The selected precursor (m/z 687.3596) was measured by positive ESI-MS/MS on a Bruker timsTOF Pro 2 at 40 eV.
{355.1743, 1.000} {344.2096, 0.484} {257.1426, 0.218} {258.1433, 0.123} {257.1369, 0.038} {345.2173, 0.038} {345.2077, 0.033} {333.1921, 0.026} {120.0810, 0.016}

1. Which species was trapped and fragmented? [2M+Na]+
2. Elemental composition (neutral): C17H24N4O3
3. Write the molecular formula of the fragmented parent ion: C34H48N8NaO6+
4. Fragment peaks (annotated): 355.1743 C17H24N4NaO3+
5. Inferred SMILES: c1cnc(C)cc1-c1nc(C(=O)N(CCOC)CCN(C)C)co1
